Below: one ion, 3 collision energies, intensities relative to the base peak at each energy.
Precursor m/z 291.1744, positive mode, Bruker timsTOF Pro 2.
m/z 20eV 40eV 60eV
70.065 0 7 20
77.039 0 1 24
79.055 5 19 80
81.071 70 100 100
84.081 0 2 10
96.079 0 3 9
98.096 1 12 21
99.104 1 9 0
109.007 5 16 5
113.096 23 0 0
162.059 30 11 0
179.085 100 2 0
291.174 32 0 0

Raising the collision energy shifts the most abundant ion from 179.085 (C6H15N2O2S+) to 81.071 (C6H9+).
Adduct	[M+H]+
Fragments	179.085 C6H15N2O2S+; 162.059 C6H12NO2S+; 113.096 C7H13O+; 109.007 CH5N2O2S+; 98.096 C6H12N+; 81.071 C6H9+; 79.055 C6H7+; 77.039 C6H5+
Formula	C13H26N2O3S
Smiles	COC1CCC(NS(=O)(=O)N2CCCCCC2)CC1
